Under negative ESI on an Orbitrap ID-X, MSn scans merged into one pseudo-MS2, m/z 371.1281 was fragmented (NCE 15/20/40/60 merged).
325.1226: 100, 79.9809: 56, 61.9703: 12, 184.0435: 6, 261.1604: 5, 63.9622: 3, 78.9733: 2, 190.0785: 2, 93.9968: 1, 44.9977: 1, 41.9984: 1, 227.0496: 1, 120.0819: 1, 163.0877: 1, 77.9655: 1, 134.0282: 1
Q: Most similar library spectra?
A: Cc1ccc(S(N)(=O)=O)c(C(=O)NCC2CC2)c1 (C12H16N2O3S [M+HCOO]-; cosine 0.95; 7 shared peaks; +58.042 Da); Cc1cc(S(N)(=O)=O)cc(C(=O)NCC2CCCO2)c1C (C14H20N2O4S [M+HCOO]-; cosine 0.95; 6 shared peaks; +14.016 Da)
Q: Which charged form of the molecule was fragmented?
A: [M+HCOO]-
Q: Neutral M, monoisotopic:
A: 326.1300
Q: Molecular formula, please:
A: C15H22N2O4S
Q: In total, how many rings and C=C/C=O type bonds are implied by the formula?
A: 6
Q: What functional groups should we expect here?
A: amide; sulfonamide; benzene ring
Q: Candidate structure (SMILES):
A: c1(C)c(C)cc(C(=O)NC2CCCOCC2)cc1S(N)(=O)=O
